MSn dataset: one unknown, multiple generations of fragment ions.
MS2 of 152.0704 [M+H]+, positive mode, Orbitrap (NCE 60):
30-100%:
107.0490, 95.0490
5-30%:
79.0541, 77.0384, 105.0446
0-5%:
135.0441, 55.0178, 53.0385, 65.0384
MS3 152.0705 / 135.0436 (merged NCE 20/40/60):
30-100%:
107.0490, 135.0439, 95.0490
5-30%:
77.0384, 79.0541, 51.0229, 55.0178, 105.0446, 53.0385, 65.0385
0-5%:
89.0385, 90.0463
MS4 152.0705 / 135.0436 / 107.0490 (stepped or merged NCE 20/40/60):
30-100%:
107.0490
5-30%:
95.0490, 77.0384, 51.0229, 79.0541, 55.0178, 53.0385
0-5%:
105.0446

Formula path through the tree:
C8H10NO2+, minus H3N gives C8H7O2+, minus CO gives C7H7O+
FORMULA	C8H9NO2
CLASS	Benzoic acids and derivatives
SMILES	NCc1ccc(C(=O)O)cc1
NAME	4-(Aminomethyl)benzoic acid
